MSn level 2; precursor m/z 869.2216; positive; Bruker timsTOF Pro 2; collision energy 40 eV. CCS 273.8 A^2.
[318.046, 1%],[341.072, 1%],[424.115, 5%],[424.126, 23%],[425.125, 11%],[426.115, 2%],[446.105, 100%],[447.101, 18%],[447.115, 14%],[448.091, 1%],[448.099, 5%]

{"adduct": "[2M+Na]+", "formula": "C23H21NO5S"}
